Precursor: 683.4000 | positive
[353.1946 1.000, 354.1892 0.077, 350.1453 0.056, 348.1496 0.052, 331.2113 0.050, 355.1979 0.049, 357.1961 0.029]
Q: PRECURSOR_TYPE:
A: [2M+Na]+
Q: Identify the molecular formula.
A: C18H26N4O2
Q: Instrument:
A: Bruker timsTOF Pro 2
Q: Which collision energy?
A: 40 eV
Q: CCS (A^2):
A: 252.2
